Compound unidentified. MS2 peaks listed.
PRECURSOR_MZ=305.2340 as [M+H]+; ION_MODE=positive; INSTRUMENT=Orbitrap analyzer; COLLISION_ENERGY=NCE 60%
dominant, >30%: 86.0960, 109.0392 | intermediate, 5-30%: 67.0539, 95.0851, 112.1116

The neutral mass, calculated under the [M+H]+ assumption, is 305.2340 - 1.0073 = 304.2267 Da.
Candidates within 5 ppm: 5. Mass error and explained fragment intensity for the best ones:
C17H28N4O +1.4 ppm, 100%
C14H29FN4O2 -2.4 ppm, 43%
C17H36S2 +2.9 ppm, 0%
C15H33N2O2P -4.1 ppm, 43%
C16H33ClN2O -4.7 ppm, 28%
Fragment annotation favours C17H28N4O, with a +1.4 ppm error and RDBE of 6.
Assign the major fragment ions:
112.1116 C7H14N+, loss of C10H15N3O
109.0392 C5H5N2O+, loss of C12H24N2
95.0851 C7H11+, loss of C10H18N4O
86.0960 C5H12N+, loss of C12H17N3O
67.0539 C5H7+, loss of C12H22N4O
Each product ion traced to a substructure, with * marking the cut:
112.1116 *NCC1(*)CCCCC1
109.0392 *C(=O)c1cn[nH]c1C
95.0851 *CC1(*)CCCCC1
86.0960 *N1CCCCC1
Our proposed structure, Cc1[nH]ncc1C(=O)NCC1(N2CCCCC2)CCCCC1, matches the formula C17H28N4O.
